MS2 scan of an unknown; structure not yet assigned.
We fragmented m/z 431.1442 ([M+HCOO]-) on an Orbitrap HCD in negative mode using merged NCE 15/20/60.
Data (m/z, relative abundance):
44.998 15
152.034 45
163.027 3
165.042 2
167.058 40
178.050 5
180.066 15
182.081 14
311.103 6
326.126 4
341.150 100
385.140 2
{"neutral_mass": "386.1478", "precursor_ion": "C21H23N2O8-", "fragments": "341.150 C19H21N2O4-, 182.081 C9H12NO3-, 180.066 C9H10NO3-, 167.058 C8H9NO3-, 44.998 CHO2-", "formula": "C20H22N2O6", "rdbe": "11", "groups": "amide, methoxy, carbamate, benzene ring", "smiles": "COc1cc(N2CC(CNC(=O)c3ccccc3)OC2=O)cc(OC)c1OC"}
